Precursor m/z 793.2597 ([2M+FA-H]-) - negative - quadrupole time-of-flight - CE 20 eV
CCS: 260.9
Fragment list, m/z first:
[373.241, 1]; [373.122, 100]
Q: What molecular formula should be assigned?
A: C19H22N2O4S
Q: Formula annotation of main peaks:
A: 373.122 C19H21N2O4S-
